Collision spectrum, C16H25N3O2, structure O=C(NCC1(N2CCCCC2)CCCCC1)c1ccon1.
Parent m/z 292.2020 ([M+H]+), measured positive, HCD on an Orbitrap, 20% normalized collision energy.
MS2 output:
strong (>30%): 292.202 86.096 207.112
medium (5-30%): 95.085
weak (<5%): 125.034 113.034
